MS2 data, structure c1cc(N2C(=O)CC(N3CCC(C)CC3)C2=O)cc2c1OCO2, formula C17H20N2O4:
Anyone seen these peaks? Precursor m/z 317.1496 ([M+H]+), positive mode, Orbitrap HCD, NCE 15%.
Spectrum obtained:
LARGE: [317.149 [C17H21N2O4+]]
MEDIUM: [289.154 [C16H21N2O3+]]
SMALL: [126.128 [C8H16N+]]
